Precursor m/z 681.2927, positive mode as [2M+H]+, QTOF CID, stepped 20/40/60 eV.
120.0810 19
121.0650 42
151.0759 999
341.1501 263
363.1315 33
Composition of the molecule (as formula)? C19H20N2O4. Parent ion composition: C38H41N4O8+. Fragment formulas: 341.1501 C19H21N2O4+, 151.0759 C9H11O2+, 121.0650 C8H9O+. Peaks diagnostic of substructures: 121.0650 = methoxybenzyl. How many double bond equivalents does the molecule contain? 11. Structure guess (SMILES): COc1ccc(CNC(=O)C2CC(=O)Nc3ccccc32)c(OC)c1.
